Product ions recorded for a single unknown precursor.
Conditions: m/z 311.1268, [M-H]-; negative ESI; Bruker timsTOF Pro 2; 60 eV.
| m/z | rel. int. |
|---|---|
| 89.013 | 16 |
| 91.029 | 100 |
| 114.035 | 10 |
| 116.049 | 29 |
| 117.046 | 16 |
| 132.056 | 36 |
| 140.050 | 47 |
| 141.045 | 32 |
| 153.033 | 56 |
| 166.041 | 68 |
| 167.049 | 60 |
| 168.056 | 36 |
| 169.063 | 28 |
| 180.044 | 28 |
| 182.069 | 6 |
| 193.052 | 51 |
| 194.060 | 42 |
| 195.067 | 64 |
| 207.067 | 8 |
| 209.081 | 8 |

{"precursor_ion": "C15H15N6O2-", "fragments": "168.056 C10H6N3-; 166.041 C10H4N3-; 132.056 C7H6N3-; 91.029 C5H3N2-; 89.013 C5HN2-", "formula": "C15H16N6O2", "smiles": "CCn1nncc1C=Cc1cc(C(=O)O)c2c(C)nn(C)c2n1", "name": "6-[2-(1-ethyl-1H-1,2,3-triazol-5-yl)ethenyl]-1,3-dimethyl-1H-pyrazolo[3,4-b]pyridine-4-carboxylic acid"}
